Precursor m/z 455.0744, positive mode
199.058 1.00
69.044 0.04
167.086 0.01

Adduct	[M+H]+
Formula	C24H20Cl2N2OS
Class	Thioethers / Aryl thioethers
Smiles	Clc1ccc(C(Cn2ccnc2)OCc2ccc(Sc3ccccc3)cc2)c(Cl)c1
Name	Fenticonazole
Instrument	Orbitrap ID-X
Collision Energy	NCE 45%
